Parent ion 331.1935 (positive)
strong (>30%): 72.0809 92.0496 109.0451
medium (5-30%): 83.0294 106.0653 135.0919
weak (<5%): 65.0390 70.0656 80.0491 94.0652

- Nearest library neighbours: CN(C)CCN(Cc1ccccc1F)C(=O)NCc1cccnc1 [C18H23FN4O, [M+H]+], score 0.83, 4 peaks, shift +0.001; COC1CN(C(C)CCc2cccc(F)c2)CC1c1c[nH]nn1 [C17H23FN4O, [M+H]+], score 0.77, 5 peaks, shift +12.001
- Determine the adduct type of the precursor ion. [M+H]+
- What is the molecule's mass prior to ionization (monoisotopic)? 330.1856
- What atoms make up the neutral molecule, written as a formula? C18H23FN4O
- Proposed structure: CN(C)CCN(Cc1cccnc1)C(=O)NCc1ccccc1F
- Instrument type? Bruker timsTOF Pro 2
- Energy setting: 60 eV
- CCS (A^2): 177.0
